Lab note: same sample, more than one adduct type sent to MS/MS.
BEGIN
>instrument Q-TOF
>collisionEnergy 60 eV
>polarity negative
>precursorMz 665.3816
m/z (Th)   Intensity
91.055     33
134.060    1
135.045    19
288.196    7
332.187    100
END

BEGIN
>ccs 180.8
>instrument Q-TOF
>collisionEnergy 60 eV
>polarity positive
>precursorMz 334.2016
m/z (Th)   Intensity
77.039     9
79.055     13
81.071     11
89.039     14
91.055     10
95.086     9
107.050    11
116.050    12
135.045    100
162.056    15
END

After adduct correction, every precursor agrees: 333.1944 from 665.3816 as [2M-H]-; 333.1943 from 334.2016 as [M+H]+.
formula: C19H27NO4
fragments: from the [M+H]+ precursor, 162.056 C9H8NO2+, 135.045 C8H7O2+, 116.050 C8H6N+, 89.039 C7H5+, 79.055 C6H7+
smiles: CC(C)(C)C1OCCCC1CNC(=O)Cc1cccc(C(=O)O)c1
